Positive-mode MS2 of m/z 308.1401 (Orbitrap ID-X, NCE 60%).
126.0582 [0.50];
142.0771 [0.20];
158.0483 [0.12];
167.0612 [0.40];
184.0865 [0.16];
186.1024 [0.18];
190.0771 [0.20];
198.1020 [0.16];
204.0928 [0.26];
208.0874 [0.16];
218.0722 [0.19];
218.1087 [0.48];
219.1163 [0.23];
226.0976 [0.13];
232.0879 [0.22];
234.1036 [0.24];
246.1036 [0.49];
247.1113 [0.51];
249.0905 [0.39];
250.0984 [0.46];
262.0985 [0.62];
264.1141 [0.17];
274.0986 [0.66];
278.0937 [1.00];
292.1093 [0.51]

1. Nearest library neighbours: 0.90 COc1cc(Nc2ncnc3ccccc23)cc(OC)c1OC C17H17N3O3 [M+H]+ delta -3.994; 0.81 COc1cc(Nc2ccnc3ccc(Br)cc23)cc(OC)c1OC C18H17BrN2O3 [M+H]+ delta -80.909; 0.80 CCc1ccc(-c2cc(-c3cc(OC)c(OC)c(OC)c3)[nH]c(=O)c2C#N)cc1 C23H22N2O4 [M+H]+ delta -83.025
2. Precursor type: [M+H]+
3. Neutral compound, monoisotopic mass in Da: 307.1332
4. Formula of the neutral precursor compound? C15H18FN3O3
5. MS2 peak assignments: 292.1093 C14H15FN3O3+, 278.0937 C13H13FN3O3+, 274.0986 C14H13FN3O2+, 262.0985 C13H13FN3O2+, 126.0582 C6H7FN2+
6. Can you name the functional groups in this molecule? methoxy, aniline nitrogen, benzene ring, pyrimidine, aryl fluoride
7. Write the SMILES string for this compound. CCc1ncnc(Nc2cc(OC)c(OC)c(OC)c2)c1F
